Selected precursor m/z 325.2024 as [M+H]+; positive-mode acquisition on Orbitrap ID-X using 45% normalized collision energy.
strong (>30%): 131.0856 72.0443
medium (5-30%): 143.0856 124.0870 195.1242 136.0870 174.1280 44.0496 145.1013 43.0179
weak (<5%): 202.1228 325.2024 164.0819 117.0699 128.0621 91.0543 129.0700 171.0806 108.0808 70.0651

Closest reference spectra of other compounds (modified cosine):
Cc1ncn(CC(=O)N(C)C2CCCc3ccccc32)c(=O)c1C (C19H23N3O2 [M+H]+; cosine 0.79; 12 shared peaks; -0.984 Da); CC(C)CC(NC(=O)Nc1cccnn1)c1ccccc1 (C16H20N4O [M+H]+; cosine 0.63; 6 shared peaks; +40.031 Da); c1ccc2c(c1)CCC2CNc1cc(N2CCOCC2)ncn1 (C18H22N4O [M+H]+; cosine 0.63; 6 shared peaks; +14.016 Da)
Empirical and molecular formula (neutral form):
C19H24N4O
rdbe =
10
Which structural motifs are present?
amide; benzene ring
Suggested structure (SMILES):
CN(C(=O)Cn1nnc2c1CCCC2)C1CCCc2ccccc21
